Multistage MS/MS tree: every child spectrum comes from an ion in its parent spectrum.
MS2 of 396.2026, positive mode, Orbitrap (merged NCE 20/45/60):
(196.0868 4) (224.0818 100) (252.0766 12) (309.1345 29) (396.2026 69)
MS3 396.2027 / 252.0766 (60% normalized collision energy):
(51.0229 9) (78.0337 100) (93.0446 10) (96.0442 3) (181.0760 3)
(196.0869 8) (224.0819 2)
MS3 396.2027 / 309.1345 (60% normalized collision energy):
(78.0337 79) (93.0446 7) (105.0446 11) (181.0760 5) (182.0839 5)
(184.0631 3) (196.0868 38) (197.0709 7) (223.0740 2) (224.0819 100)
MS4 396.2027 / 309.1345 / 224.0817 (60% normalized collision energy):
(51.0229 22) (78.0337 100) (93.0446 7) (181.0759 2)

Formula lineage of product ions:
C21H26N5O3+, minus C7H16N2O gives C14H10N3O2+
C21H26N5O3+, minus C4H9NO gives C17H17N4O2+, minus C4H7NO gives C13H10N3O+
1. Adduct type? [M+H]+
2. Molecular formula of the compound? C21H25N5O3
3. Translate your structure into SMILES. O=C(Cn1c(=O)n(-c2ccccc2)c2ncccc21)NCCCN1CCOCC1
4. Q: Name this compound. N-[3-(MORPHOLIN-4-YL)PROPYL]-2-{2-OXO-3-PHENYL-1H,2H,3H-IMIDAZO[4,5-B]PYRIDIN-1-YL}ACETAMIDE
